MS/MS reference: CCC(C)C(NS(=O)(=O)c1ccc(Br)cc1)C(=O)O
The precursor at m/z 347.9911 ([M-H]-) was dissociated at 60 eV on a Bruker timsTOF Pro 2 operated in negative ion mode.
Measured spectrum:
78.919=100 <Br->
79.982=2 <H2NO2S->
154.950=13 <C6H4Br->
218.912=2 <C6H4BrO2S->
233.923=9 <C6H5BrNO2S->
Ion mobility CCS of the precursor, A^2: 168.6
